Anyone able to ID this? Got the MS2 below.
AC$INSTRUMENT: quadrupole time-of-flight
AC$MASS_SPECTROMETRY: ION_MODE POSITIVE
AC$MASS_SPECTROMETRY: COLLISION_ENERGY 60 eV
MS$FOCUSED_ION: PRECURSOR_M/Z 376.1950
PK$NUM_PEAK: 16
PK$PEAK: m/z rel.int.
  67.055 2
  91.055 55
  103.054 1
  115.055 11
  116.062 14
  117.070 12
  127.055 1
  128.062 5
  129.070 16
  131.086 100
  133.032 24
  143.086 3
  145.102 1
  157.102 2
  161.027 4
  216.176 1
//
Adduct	[M+H]+
Formula	C21H29NO3S
Smiles	O=C(C1CCS(=O)(=O)CC1)N1CCCC1CC1CCCc2ccccc21
Name	4-{2-[(1,2,3,4-tetrahydronaphthalen-1-yl)methyl]pyrrolidine-1-carbonyl}-1lambda6-thiane-1,1-dione
